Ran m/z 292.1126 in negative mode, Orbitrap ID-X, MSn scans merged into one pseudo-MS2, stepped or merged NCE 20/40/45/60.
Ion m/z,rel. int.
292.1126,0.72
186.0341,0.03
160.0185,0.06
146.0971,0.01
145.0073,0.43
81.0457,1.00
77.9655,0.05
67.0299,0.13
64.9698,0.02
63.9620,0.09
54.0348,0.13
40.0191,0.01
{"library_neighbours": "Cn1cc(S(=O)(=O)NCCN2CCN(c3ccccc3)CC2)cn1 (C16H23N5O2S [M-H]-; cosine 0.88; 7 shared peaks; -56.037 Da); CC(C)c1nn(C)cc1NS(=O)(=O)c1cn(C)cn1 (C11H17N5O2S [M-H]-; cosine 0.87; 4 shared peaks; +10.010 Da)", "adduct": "[M-H]-", "neutral_mass": "293.1198", "candidate_formulas": "C14H19N3O2S (+0.3 ppm), C12H21FNO4P (+2.2 ppm), C9H20ClN7S (+3.2 ppm); 12 CHNOPSFCl formulas within 5 ppm", "formula": "C14H19N3O2S", "smiles": "Cc1cc(C)cc(C(C)NS(=O)(=O)c2cn(C)cn2)c1"}
